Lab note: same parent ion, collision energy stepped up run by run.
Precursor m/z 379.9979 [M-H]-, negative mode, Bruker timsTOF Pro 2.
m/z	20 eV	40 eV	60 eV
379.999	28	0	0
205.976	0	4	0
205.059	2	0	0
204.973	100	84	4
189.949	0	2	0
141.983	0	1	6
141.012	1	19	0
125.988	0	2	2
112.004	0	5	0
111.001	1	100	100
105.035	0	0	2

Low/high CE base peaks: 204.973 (C7H6ClO3S-) / 111.001 (C6H4Cl-).
Q: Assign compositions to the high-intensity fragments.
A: 204.973 C7H6ClO3S-, 141.012 C7H6ClO-, 111.001 C6H4Cl-
Q: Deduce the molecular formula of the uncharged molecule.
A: C14H11ClF3NO4S
Q: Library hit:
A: 3-chloro-N-[2-hydroxy-5-(trifluoromethyl)phenyl]-4-methoxybenzene-1-sulfonamide
Q: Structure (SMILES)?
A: COc1ccc(S(=O)(=O)Nc2cc(C(F)(F)F)ccc2O)cc1Cl
